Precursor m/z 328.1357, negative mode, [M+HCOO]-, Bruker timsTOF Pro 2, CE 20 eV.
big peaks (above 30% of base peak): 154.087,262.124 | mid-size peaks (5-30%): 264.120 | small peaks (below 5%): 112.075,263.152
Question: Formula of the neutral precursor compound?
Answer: C15H19F2NO2
Question: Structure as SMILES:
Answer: CC1(C)CC1C(=O)NCC(O)Cc1ccc(F)cc1F
